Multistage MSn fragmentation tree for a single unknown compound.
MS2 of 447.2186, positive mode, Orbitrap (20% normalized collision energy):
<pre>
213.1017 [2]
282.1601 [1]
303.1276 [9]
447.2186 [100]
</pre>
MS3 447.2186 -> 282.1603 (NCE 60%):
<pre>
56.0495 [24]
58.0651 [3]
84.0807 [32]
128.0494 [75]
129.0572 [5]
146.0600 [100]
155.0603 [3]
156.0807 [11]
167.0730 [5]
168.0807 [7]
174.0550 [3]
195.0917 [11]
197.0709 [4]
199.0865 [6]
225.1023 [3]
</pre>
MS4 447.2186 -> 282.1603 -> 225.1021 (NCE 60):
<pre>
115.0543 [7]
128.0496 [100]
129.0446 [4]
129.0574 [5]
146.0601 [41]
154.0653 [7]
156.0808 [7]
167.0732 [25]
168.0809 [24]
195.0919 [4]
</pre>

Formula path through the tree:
C26H28FN4O2+ -(C9H8FNO)-> C17H20N3O+ -(C3H7N)-> C14H13N2O+
1. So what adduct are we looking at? [M+H]+
2. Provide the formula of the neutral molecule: C26H27FN4O2
3. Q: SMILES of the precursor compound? O=C(c1nccc2ccccc12)N1CCCN(C2CCN(Cc3ccc(F)cc3)C2=O)CC1
4. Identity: 1-[(4-FLUOROPHENYL)METHYL]-3-[4-(ISOQUINOLINE-1-CARBONYL)-1,4-DIAZEPAN-1-YL]PYRROLIDIN-2-ONE
